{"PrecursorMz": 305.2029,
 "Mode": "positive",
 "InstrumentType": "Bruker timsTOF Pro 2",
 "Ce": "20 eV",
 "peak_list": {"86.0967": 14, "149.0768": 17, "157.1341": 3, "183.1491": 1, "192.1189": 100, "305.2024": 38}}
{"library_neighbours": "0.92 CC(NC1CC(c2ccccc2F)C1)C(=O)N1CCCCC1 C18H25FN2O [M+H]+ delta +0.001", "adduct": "[M+H]+", "formula": "C18H25FN2O", "smiles": "CC(NC1CC(c2ccc(F)cc2)C1)C(=O)N1CCCCC1", "name": "(2S)-2-{[3-(4-fluorophenyl)cyclobutyl]amino}-1-(piperidin-1-yl)propan-1-one"}
